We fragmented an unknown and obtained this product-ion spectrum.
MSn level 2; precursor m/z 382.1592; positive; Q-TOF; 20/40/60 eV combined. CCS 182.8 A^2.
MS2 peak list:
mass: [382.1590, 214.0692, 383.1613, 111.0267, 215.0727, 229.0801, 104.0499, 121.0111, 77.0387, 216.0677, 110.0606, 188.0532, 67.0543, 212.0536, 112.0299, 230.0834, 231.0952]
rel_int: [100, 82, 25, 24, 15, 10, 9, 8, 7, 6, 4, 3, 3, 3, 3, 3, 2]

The [M+H]+ assignment implies a neutral mass of 382.1592 - 1.0073 = 381.1519 Da.
Mass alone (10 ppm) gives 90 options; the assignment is C21H23N3O2S, error +2.2 ppm, RDBE 12.
Candidate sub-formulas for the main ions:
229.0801 C13H13N2S+, loss of C8H11NO2
214.0692 C13H12NS+, loss of C8H12N2O2
121.0111 C7H5S+, loss of C14H19N3O2
110.0606 C6H8NO+, loss of C15H16N2OS
104.0499 C7H6N+, loss of C14H18N2O2S
77.0387 C6H5+, loss of C15H19N3O2S; phenyl
Fragments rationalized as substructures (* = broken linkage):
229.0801 *NC1CCCc2nc(-c3ccccc3)sc21
214.0692 *C1CCCc2nc(-c3ccccc3)sc21
110.0606 *Cc1c(C)noc1C
77.0387 *c1ccccc1
Structure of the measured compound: 3-(3,5-dimethyl-1,2-oxazol-4-yl)-N-(2-phenyl-4,5,6,7-tetrahydro-1,3-benzothiazol-7-yl)propanamide, C21H23N3O2S, Cc1noc(C)c1CCC(=O)NC1CCCc2nc(-c3ccccc3)sc21.
